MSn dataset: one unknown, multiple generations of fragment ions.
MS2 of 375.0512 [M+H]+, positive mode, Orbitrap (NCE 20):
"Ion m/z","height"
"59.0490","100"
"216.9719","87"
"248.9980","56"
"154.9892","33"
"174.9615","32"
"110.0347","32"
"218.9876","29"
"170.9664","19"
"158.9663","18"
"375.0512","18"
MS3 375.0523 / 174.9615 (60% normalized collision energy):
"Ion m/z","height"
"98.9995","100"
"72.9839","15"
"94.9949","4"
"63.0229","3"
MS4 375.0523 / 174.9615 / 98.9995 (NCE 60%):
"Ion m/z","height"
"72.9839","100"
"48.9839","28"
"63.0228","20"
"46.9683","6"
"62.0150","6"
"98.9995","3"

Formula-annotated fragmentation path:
C13H16ClN4O5S+, minus C7H12N4O3 gives C6H4ClO2S+, minus CO2S gives C5H4Cl+
{"formula": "C13H15ClN4O5S", "smiles": "COCCOc1ccc(Cl)cc1S(=O)(=O)NC(=O)c1cnnn1C"}
